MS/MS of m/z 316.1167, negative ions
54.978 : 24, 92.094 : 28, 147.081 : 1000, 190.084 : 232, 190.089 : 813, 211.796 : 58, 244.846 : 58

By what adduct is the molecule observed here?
[M-H]-
Assigned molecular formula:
C15H18F3NO3
Which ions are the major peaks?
147.081 C10H11O-
SMILES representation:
c12cc(C)c(C)cc1CC(C(=O)NCCC(O)C(F)(F)F)O2
Instrument:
Bruker timsTOF Pro 2
Collision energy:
40 eV
CCS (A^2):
183.5
